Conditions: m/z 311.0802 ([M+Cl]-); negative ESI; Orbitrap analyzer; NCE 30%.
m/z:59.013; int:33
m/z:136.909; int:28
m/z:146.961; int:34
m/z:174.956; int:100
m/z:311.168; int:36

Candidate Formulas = C14H16N2O4 (-0.8 ppm), C10H20F3O3P (+2.1 ppm), C9H17ClN6O2 (+2.3 ppm); 12 CHNOPSFCl formulas within 5 ppm
Formula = C14H16N2O4
